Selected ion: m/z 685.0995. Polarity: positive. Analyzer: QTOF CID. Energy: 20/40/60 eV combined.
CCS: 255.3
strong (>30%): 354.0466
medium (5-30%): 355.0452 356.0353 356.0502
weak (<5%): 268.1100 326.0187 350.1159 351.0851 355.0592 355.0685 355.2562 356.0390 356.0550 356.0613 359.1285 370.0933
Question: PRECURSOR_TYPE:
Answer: [2M+Na]+
Question: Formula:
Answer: C13H17NO5S2
